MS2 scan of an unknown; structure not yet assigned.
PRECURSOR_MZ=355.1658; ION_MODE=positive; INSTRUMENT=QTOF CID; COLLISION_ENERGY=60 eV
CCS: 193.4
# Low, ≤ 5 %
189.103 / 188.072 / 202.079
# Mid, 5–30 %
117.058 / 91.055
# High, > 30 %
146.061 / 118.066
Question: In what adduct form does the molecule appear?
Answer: [M+H]+
Question: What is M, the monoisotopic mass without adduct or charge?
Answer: 354.1580
Question: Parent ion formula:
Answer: C20H23N2O4+
Question: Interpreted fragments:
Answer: 189.103 C11H13N2O+, 146.061 C9H8NO+, 118.066 C8H8N+, 117.058 C8H7N+, 91.055 C7H7+
Question: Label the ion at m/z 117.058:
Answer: C8H7N+
Question: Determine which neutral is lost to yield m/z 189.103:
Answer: C9H10O3
Question: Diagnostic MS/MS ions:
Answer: 91.055 = benzyl/tropylium
Question: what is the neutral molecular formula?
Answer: C20H22N2O4
Question: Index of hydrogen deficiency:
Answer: 11
Question: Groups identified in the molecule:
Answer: amide; methoxy; benzene ring
Question: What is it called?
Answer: 1-acetyl-N-[2-(4-methoxyphenoxy)ethyl]-2,3-dihydro-1H-indole-5-carboxamide
Question: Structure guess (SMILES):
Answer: COc1ccc(OCCNC(=O)c2ccc3c(c2)CCN3C(C)=O)cc1
